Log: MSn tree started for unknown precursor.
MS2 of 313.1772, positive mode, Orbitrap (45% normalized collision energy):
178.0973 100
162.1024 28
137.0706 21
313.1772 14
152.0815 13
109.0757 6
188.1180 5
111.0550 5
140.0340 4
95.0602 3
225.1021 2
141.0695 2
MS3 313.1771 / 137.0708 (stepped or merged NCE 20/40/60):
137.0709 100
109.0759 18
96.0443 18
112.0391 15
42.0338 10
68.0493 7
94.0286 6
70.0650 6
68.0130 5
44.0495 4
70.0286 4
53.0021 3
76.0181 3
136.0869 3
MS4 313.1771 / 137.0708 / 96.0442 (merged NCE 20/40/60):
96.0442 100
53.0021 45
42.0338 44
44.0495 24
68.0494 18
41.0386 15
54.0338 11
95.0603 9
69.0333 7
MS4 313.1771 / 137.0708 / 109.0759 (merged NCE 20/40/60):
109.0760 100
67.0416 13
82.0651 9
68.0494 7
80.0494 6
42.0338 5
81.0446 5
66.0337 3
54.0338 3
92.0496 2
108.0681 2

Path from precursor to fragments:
C16H21N6O+, minus C9H12N4 gives C7H9N2O+, minus C2H3N gives C5H6NO+
C16H21N6O+, minus C9H12N4 gives C7H9N2O+, minus CO gives C6H9N2+
1. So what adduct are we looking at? [M+H]+
2. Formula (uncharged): C16H20N6O
3. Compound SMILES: COc1cc(N2CCN(c3ccnc(C4CC4)n3)CC2)ncn1
